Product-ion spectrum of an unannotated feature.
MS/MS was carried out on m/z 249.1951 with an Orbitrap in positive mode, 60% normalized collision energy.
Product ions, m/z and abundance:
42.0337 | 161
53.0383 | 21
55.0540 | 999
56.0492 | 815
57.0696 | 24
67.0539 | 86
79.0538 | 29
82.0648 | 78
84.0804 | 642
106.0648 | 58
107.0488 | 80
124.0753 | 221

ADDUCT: [M+H]+
NEUTRAL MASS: 248.1889
PRECURSOR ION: C15H25N2O+
DIAGNOSTIC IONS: 84.0804 = tetrahydropyridinium (piperidine type); 57.0696 = butyl cation
FORMULA: C15H24N2O
RDBE: 5
SMILES: Cc1cc(N)c(OC(C)C)cc1C1CCNCC1
